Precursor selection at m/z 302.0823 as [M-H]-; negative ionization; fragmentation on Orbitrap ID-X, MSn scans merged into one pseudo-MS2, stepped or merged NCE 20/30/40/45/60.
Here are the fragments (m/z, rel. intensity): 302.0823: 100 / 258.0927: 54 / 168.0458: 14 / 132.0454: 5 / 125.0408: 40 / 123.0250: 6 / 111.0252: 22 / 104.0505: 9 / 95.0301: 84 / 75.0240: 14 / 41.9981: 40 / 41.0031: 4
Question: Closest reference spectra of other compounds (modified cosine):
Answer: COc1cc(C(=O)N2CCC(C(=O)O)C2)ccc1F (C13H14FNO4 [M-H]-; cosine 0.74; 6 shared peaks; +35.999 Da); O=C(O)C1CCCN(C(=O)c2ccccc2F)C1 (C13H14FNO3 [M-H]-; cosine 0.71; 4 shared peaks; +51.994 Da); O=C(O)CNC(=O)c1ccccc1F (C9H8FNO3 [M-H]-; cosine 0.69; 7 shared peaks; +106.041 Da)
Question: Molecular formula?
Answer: C16H14FNO4
Question: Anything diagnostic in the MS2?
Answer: 41.9981 = cyanate
Question: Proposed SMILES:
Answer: COc1ccc(F)cc1C(=O)NCc1ccc(C(=O)O)cc1
